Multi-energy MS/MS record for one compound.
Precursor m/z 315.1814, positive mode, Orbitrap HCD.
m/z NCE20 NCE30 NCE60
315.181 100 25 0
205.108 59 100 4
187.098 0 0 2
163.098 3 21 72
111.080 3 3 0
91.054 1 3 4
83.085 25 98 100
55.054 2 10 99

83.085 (C6H11+) becomes the base peak at high energy, while 315.181 (C17H23N4O2+) holds that role at low energy.
- Which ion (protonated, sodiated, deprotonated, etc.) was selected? [M+H]+
- Top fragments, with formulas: 205.108 C10H13N4O+; 163.098 C8H11N4+; 83.085 C6H11+; 55.054 C4H7+
- Suggest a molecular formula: C17H22N4O2
- Output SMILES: Cc1cc(C)c(-c2noc(C)n2)c(NC(=O)C2CCCCC2)n1
- Which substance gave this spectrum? N-[4,6-DIMETHYL-3-(5-METHYL-1,2,4-OXADIAZOL-3-YL)PYRIDIN-2-YL]CYCLOHEXANECARBOXAMIDE
